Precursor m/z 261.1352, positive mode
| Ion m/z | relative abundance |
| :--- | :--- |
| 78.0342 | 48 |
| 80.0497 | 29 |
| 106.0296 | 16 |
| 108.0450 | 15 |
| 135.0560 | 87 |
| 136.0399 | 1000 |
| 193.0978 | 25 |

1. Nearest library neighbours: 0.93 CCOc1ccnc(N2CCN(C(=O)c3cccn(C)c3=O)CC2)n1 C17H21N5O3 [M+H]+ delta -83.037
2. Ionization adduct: [M+H]+
3. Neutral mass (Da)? 260.1273
4. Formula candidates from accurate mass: C13H16N4O2 (+2.3 ppm), C11H21N2O3P (-4.1 ppm), C12H21ClN2O2 (-4.7 ppm), C7H18F2N4O4 (-6.5 ppm); 11 CHNOPSFCl formulas within 10 ppm
5. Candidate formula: C13H16N4O2
6. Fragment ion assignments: 136.0399 C7H6NO2+, 135.0560 C7H7N2O+, 78.0342 C5H4N+
7. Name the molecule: N-[3-(1H-imidazol-1-yl)propyl]-2-methoxypyridine-3-carboxamide
8. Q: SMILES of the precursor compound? COc1ncccc1C(=O)NCCCn1ccnc1
9. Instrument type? Bruker timsTOF Pro 2
10. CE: 40 eV
11. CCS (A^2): 162.7
